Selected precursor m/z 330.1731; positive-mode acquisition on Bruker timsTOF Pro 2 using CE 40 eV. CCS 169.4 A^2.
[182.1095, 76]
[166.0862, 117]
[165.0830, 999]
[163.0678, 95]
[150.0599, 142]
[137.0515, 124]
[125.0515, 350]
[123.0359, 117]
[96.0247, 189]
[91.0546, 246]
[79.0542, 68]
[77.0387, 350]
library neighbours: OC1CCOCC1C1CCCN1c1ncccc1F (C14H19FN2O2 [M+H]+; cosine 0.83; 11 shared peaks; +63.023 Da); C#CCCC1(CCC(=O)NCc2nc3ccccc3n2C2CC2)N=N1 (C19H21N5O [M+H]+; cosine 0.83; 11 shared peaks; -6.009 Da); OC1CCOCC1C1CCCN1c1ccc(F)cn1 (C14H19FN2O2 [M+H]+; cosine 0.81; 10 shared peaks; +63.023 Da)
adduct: [M+H]+
formula: C17H20FN5O
fragments: 165.0830 C9H10FN2+; 125.0515 C6H6FN2+; 77.0387 C6H5+
smiles: C#CCCC1(CCC(=O)NC2CCN(c3ncccc3F)C2)N=N1
